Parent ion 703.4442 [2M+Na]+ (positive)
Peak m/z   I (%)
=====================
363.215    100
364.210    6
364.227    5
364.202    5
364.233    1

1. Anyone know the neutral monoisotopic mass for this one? 340.2263
2. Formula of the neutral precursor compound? C20H28N4O
3. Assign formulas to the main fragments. 363.215 C20H28N4NaO+
4. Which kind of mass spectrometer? Bruker timsTOF Pro 2
5. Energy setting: 20/40/60 eV combined
6. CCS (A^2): 288.5
